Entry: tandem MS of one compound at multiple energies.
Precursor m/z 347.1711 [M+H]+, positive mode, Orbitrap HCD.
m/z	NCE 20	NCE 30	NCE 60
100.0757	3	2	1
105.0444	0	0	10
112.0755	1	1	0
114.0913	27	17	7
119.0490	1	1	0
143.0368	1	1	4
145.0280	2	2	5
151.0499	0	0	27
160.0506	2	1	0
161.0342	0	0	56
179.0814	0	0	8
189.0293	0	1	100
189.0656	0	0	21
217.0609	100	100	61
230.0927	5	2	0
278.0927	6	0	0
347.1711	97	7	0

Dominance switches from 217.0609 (C11H9N2O3+) to 189.0293 (C9H5N2O3+) across the collision energy range.
Fragments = 217.0609 C11H9N2O3+, 189.0656 C10H9N2O2+, 189.0293 C9H5N2O3+, 161.0342 C8H5N2O2+, 114.0913 C6H12NO+
Formula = C17H22N4O4
Smiles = c1(C(=O)NCC2CN(C)CCO2)ccc2c(c1)[nH]c(=O)c(=O)n2CC
